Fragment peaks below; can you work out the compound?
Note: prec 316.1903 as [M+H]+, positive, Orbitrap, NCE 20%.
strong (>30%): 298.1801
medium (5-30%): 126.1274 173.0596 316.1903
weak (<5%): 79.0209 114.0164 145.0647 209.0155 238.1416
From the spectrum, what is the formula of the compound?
C19H25NO3
Classification:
Phenylpropanoic acids
Report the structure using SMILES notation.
C(=O)(O)C(CC(=O)N1CC2CCCCC2C1)Cc1ccccc1
Record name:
Mitiglinide
